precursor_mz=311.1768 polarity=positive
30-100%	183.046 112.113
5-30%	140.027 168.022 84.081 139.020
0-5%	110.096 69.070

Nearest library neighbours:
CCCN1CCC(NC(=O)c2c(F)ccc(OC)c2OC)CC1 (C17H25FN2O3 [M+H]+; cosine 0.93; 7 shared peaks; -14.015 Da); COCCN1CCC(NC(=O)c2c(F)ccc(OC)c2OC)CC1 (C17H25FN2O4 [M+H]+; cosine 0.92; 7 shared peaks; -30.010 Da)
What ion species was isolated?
[M+H]+
Best-fit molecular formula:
C16H23FN2O3
Tentative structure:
CCN1CCC(NC(=O)c2c(F)ccc(OC)c2OC)CC1
Which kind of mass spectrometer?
Bruker timsTOF Pro 2
CE:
40 eV
CCS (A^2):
170.0
